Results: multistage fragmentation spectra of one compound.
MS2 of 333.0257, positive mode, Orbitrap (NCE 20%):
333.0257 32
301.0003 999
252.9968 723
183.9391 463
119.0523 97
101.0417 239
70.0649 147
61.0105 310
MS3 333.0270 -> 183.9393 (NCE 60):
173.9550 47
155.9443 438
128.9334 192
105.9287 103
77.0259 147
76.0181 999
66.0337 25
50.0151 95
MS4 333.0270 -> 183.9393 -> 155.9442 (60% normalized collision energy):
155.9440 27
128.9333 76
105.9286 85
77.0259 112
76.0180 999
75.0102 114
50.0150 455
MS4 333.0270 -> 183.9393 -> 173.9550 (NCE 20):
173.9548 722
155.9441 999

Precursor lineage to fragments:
C12H18BrN2O2S+ -(C6H15NOS)-> C6H3BrNO+ -(CO)-> C5H3BrN+
Q: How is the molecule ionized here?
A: [M+H]+
Q: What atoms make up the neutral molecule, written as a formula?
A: C12H17BrN2O2S
Q: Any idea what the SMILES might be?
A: COC(CCSC)CNC(=O)c1cncc(Br)c1
